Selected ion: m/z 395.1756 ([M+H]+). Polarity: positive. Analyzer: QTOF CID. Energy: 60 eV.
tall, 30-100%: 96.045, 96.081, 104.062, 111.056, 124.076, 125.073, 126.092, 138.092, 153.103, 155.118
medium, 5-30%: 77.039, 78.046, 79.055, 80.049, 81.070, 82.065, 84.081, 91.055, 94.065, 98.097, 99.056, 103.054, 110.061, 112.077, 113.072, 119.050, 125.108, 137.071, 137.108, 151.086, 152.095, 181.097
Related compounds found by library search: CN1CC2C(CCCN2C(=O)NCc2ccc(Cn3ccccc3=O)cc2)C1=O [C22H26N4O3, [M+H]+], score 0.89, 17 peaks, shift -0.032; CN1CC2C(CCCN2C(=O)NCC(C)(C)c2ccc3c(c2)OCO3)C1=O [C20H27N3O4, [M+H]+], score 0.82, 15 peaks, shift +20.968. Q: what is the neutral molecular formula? C18H26N4O4S. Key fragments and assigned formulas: 155.118 C8H15N2O+; 124.076 C7H10NO+; 104.062 C8H8+. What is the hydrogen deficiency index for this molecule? 8. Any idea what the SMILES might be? CNS(=O)(=O)Cc1ccc(CNC(=O)N2CCCC3C(=O)N(C)CC32)cc1.
